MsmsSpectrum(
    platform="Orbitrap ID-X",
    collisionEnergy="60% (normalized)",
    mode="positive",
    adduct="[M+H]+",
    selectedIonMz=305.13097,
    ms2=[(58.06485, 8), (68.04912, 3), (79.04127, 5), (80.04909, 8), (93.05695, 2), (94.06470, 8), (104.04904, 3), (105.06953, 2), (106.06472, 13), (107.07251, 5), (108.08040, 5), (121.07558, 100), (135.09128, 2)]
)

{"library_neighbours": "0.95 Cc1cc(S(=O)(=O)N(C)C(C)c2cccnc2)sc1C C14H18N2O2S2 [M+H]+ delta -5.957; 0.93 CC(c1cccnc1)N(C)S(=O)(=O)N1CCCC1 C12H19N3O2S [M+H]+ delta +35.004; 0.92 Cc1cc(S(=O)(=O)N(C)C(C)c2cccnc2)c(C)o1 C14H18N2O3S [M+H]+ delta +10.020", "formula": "C16H20N2O2S", "precursor_ion": "C16H21N2O2S+", "smiles": "n1cccc(C(C)N(C)S(=O)(=O)c2cc(C)ccc2C)c1"}
